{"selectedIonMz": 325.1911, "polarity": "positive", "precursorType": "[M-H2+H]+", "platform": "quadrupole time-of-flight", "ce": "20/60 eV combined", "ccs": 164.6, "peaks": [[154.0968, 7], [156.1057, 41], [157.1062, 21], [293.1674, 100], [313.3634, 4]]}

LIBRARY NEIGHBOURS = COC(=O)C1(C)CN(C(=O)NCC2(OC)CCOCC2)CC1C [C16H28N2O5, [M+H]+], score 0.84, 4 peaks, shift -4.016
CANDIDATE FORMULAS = C20H26N2O2 (+0.1 ppm), C17H30ClF3 (+2.0 ppm), C12H27FN4O5 (+9.0 ppm); 26 CHNOPSFCl formulas within 10 ppm
FORMULA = C20H26N2O2
PRECURSOR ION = C20H25N2O2+
SMILES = Cc1noc(C)c1CCCNC1CC2(CCC2)Oc2ccccc21
NAME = N-[3-(3,5-dimethyl-1,2-oxazol-4-yl)propyl]-3,4-dihydrospiro[1-benzopyran-2,1'-cyclobutan]-4-amine
